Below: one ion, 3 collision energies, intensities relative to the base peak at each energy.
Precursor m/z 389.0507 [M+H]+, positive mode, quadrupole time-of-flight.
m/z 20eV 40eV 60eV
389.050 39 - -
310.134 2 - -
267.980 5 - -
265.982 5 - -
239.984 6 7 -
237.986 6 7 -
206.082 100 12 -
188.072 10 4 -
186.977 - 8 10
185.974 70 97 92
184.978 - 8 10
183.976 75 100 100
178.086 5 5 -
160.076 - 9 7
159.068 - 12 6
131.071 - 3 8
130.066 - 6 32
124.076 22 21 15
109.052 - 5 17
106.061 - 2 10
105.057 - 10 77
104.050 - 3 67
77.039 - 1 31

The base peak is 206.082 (C11H12NO3+) when the collision energy is low and 183.976 (C7H7BrN+) when it is high.
Fragments: 206.082 C11H12NO3+, 188.072 C11H10NO2+, 183.976 C7H7BrN+, 159.068 C10H9NO+, 130.066 C9H8N+, 124.076 C7H10NO+, 109.052 C6H7NO+, 105.057 C7H7N+
Formula: C18H17BrN2O3
Smiles: COc1ccccc1NC(=O)C1CC(=O)N(c2ccccc2Br)C1
Name: 1-(2-bromophenyl)-N-(2-methoxyphenyl)-5-oxopyrrolidine-3-carboxamide
